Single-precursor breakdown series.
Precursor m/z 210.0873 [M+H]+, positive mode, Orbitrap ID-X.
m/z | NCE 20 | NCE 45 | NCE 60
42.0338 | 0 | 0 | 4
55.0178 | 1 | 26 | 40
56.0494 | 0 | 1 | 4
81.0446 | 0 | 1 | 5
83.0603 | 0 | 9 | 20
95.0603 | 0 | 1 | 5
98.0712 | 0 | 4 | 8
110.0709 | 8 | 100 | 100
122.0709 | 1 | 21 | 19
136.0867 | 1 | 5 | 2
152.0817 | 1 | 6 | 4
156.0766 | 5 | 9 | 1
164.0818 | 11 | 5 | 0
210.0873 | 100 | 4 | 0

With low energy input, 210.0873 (C9H12N3O3+) is the prominent product ion; with high energy input, 110.0709 (C5H8N3+) is.
1. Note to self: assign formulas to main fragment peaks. 164.0818 C8H10N3O+; 122.0709 C6H8N3+; 110.0709 C5H8N3+; 83.0603 C4H7N2+; 55.0178 C3H3O+
2. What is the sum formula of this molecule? C9H11N3O3
3. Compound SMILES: Cc1cc2n(n1)CCC(=O)N2CC(=O)O
